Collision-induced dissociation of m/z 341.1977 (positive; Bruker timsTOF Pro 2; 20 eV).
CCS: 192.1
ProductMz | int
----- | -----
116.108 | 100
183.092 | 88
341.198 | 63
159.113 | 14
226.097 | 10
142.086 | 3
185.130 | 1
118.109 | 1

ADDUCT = [M+H]+
PRECURSOR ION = C19H25N4O2+
FORMULA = C19H24N4O2
SMILES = CC(NC(=O)N1CCOC(C)C1C)c1ccc(-c2cncnc2)cc1
